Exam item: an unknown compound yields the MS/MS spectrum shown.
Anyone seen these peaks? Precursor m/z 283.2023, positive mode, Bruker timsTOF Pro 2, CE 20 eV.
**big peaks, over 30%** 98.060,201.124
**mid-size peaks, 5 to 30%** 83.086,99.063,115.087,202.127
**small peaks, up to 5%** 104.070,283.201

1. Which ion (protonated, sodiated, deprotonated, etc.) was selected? [M+H]+
2. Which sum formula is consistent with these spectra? C15H26N2O3
3. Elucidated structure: CCC(OC1CCCCC1)C(=O)NC1CC(=O)N(C)C1
4. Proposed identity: 2-(cyclohexyloxy)-N-(1-methyl-5-oxopyrrolidin-3-yl)butanamide
